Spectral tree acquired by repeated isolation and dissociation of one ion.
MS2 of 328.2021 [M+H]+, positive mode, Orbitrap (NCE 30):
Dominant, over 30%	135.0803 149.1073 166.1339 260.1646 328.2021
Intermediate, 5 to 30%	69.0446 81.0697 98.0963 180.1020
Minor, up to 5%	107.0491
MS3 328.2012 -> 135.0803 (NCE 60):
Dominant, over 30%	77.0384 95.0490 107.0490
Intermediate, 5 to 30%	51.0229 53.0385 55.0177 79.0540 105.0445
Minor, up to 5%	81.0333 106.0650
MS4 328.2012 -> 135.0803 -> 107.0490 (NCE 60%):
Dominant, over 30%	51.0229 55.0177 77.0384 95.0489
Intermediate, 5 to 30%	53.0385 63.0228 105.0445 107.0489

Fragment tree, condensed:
C19H26N3O2+ -(C10H15N3O)-> C9H11O+ -(C2H4)-> C7H7O+
{"formula": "C19H25N3O2", "smiles": "CCOc1ccc(CC(=O)NC2CCC(n3cccn3)CC2)cc1"}
